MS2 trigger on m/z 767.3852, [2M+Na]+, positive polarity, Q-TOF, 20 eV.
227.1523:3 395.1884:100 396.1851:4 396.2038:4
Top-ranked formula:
C20H28N4OS
Major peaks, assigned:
395.1884 C20H28N4NaOS+
Which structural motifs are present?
tertiary amine; urea; benzene ring; pyrrolidine; thiazole
2D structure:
CC(C)c1cnc(NC(=O)N(C)CC2CCN(Cc3ccccc3)C2)s1
